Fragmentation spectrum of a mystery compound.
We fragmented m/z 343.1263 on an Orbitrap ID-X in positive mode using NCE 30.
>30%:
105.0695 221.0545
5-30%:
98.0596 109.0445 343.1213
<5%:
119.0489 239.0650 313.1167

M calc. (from [M+H]+): 343.1263 - 1.0073 = 342.1190 Da
formula_candidates=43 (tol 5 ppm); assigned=C19H19FN2OS; error=-3.5 ppm; rdbe=11
Identify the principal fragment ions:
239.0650 C11H12FN2OS+, loss of C8H8
221.0545 C11H10FN2S+, loss of C8H10O
109.0445 C7H6F+, loss of C12H14N2OS; fluorobenzyl
105.0695 C8H9+, loss of C11H11FN2OS
Substructures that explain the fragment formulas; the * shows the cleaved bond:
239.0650 *n1c(CO)cnc1SCc1ccccc1F
109.0445 *Cc1ccccc1F
105.0695 *Cc1ccc(C)cc1
The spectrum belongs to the C19H19FN2OS compound c1cc(Cn2c(CO)cnc2SCc2ccccc2F)ccc1C.
